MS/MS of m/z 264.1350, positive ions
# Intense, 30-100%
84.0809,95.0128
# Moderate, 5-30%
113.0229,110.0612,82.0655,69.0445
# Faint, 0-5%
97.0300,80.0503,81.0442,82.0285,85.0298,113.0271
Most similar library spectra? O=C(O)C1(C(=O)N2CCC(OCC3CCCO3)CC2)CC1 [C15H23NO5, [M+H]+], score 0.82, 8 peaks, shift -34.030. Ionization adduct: [M+H]+. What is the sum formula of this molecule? C13H17N3O3. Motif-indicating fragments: 84.0809 = tetrahydropyridinium (piperidine type). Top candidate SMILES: O=C(O)C1(C(=O)N2CCCC(n3cccn3)C2)CC1. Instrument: Bruker timsTOF Pro 2. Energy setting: 60 eV. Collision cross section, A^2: 152.6.
